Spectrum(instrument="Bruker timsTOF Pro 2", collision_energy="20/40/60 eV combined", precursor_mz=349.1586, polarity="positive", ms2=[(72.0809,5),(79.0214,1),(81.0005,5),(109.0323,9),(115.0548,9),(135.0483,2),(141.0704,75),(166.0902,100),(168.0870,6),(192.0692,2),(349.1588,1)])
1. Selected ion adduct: [M+H]+
2. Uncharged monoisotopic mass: 348.1508
3. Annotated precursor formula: C18H25N2O3S+
4. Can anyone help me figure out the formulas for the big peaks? 166.0902 C6H16NO2S+; 141.0704 C11H9+; 109.0323 C3H9O2S+; 81.0005 CH5O2S+; 72.0809 C4H10N+
5. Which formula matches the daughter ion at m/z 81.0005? CH5O2S+
6. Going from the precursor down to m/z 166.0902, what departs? C12H9NO
7. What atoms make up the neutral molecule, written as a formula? C18H24N2O3S
8. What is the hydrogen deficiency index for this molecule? 8
9. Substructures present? urea; benzene ring
10. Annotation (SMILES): CCS(=O)(=O)CC(C)N(C)C(=O)NCc1cccc2ccccc12
